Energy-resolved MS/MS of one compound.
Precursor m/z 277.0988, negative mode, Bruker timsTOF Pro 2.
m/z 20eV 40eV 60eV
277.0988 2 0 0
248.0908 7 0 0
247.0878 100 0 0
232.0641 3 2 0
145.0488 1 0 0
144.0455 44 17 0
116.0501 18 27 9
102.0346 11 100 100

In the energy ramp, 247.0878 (C16H11N2O-) starts as the base peak and 102.0346 (C7H4N-) ends as it.
adduct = [M-H]-
formula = C17H14N2O2
name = 4-cyano-N-(3-phenyloxetan-3-yl)benzamide
smiles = N#Cc1ccc(C(=O)NC2(c3ccccc3)COC2)cc1
